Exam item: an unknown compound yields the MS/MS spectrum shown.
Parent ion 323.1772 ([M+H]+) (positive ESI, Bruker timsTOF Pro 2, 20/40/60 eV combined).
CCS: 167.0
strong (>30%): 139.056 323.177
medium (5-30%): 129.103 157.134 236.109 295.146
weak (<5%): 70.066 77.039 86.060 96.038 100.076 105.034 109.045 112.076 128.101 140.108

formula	C17H23FN2O3
name	2-(3-fluoro-4-methoxyphenyl)-1-[3-(morpholin-4-yl)pyrrolidin-1-yl]ethan-1-one
smiles	C1C(N2CCOCC2)CCN1C(=O)Cc1ccc(OC)c(F)c1
